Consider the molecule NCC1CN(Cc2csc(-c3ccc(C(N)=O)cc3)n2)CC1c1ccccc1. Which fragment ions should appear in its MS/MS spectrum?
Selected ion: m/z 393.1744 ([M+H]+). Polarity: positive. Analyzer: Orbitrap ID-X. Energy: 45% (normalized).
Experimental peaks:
# m/e	Relative	label
70.9949	25
91.0542	4	C7H7+
131.0855	7	C10H11+
146.0964	6	C10H12N+
147.0553	7
158.0964	5	C11H12N+
217.0430	100	C11H9N2OS+
235.0537	3
